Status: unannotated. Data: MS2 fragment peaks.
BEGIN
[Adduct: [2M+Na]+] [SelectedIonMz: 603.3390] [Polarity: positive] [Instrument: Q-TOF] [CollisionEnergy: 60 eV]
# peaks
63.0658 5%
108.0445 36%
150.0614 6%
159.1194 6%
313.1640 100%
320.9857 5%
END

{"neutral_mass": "290.1743", "precursor_ion": "C30H44N8NaO4+", "fragments": "313.1640 C15H22N4NaO2+; 108.0445 C6H6NO+", "formula": "C15H22N4O2", "rdbe": "7", "groups": "amide", "smiles": "Cn1cccc1C(=O)NC(C)(C)c1noc(C(C)(C)C)n1"}
